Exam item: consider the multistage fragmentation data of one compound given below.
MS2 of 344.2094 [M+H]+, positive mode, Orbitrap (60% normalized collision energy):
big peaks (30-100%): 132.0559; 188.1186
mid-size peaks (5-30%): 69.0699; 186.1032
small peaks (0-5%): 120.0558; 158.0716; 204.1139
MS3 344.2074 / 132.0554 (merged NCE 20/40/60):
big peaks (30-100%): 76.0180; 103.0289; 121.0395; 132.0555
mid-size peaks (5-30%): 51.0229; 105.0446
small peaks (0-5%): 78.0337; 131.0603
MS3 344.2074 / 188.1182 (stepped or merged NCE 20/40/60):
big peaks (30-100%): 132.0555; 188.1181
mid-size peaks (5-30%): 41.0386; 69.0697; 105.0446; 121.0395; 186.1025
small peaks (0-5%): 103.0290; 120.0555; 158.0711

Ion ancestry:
C18H26N5O2+, minus C11H20N2O2 gives C7H6N3+
Elemental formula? C18H25N5O2. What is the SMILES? CCCCN(C)C(=O)c1nc(-c2ccnc(N3CCCCC3)c2)no1. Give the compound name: N-BUTYL-N-METHYL-3-[2-(PIPERIDIN-1-YL)PYRIDIN-4-YL]-1,2,4-OXADIAZOLE-5-CARBOXAMIDE.
